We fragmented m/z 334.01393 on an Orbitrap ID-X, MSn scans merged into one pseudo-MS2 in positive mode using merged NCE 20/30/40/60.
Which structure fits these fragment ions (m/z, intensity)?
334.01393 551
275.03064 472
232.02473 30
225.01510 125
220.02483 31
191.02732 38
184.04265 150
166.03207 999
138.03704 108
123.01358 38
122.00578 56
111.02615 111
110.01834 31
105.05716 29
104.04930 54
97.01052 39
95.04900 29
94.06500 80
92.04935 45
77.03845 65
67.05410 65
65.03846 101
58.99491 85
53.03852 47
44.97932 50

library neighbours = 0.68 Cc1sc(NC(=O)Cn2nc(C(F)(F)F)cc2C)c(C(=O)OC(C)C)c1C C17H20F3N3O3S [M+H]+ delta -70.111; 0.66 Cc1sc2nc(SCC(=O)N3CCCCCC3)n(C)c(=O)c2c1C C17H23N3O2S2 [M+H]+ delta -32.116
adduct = [M+H]+
formula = C14H11N3OS3
fragments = 225.01510 C9H9N2OS2+, 122.00578 C6H4NS+, 44.97932 CHS+
name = 7,8-dimethyl-2-(2-thienyl)-3H,9H-thieno[2',3':4,5]pyrimido[2,1-b][1,3,4]thiadiazin-9-one
smiles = Cc1sc2nc3n(c(=O)c2c1C)N=C(c1cccs1)CS3
